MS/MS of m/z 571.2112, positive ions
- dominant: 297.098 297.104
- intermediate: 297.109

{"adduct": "[2M+Na]+", "neutral_mass": "274.1118", "formula": "C15H15FN2O2", "rdbe": "9", "instrument": "Bruker timsTOF Pro 2", "collision_energy": "20 eV", "ccs": "231.8"}
